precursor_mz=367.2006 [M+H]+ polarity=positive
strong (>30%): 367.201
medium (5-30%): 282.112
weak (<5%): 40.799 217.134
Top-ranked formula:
C22H26N2O3
Best-matching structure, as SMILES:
CCc1cccc(OCC(=O)Nc2cccc(C(=O)N3CCCCC3)c2)c1
Substance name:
2-(3-ethylphenoxy)-N-[3-(1-piperidinylcarbonyl)phenyl]acetamide
Which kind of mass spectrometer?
Orbitrap ID-X
Energy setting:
20% (normalized)
